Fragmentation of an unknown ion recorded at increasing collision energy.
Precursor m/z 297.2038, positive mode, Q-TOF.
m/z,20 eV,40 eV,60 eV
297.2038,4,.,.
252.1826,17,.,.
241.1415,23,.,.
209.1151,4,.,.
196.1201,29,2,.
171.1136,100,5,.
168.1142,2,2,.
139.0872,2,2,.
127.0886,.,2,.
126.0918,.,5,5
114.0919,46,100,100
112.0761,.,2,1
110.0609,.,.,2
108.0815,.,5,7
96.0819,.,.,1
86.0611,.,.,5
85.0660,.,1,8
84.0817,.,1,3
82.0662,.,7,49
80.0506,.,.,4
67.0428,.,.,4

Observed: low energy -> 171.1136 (C8H15N2O2+) base peak; high energy -> 114.0919 (C6H12NO+) base peak.
Adduct	[M+H]+
Formula	C13H24N6O2
Smiles	COCC1(C(N)=O)CCCN1Cc1nnnn1C(C)(C)C
